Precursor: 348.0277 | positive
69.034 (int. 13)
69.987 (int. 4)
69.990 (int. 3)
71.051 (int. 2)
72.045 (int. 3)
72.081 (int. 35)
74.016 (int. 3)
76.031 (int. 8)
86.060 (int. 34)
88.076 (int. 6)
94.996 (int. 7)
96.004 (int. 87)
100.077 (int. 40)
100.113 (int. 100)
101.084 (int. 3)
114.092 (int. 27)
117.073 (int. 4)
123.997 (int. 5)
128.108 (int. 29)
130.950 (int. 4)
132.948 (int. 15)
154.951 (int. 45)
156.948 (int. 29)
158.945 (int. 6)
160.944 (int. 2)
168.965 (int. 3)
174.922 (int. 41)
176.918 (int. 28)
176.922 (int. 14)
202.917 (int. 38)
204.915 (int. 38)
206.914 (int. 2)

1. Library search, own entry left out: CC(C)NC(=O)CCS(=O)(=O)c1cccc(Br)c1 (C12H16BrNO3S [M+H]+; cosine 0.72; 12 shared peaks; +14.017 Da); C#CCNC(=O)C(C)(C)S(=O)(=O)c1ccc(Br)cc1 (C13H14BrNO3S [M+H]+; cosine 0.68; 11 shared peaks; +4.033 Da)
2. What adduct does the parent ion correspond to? [M+H]+
3. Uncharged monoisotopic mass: 347.0191
4. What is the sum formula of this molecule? C13H18BrNO3S
5. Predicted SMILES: CCCNC(=O)C(C)(C)S(=O)(=O)c1ccc(Br)cc1
6. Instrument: Bruker timsTOF Pro 2
7. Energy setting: 60 eV
8. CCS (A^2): 168.2
